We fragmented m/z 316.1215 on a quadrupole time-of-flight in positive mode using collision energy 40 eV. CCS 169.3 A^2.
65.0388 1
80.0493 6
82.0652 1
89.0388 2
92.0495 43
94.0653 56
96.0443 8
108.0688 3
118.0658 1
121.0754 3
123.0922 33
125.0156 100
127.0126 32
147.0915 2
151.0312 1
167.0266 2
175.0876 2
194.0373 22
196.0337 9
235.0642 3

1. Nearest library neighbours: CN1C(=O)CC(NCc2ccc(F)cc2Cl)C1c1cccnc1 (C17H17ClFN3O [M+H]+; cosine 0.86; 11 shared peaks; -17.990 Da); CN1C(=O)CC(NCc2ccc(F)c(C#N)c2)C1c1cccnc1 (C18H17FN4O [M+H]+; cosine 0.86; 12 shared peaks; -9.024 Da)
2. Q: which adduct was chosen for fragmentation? [M+H]+
3. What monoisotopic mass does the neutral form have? 315.1138
4. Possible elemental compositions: C17H18ClN3O (+1.2 ppm), C7H19ClFN9S (-4.6 ppm), C11H20ClF2N3O3 (-6.0 ppm), C10H15ClFN9 (+6.1 ppm); 43 CHNOPSFCl formulas within 10 ppm
5. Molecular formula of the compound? C17H18ClN3O
6. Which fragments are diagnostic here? 125.0156 = chlorobenzyl
7. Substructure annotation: lactam; secondary amine; benzene ring; pyridine; aryl chloride
8. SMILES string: CN1C(=O)CC(NCc2cccc(Cl)c2)C1c1cccnc1
